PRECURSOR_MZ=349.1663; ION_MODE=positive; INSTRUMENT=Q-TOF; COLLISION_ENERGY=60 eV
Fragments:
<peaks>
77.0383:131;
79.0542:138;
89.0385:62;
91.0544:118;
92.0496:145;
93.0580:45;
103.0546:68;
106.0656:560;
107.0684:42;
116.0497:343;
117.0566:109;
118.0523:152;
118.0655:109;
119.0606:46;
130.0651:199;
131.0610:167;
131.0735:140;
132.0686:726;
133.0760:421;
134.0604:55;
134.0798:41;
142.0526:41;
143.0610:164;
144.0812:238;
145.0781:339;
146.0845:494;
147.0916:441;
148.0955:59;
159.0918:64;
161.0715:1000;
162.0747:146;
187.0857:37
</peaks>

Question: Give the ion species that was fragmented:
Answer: [M+H]+
Question: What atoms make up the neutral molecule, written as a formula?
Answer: C20H20N4O2
Question: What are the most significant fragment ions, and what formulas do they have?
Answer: 161.0715 C9H9N2O+, 132.0686 C8H8N2+, 106.0656 C7H8N+
Question: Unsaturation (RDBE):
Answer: 13
Question: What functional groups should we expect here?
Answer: amide, nitrile, benzene ring, pyridine, indole
Question: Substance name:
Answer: 3-(5-cyano-2,4-dimethyl-6-oxo-1,6-dihydropyridin-3-yl)-N-(1-methyl-1H-indol-6-yl)propanamide
Question: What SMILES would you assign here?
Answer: c1(CCC(=O)Nc2ccc3ccn(C)c3c2)c(C)[nH]c(=O)c(C#N)c1C
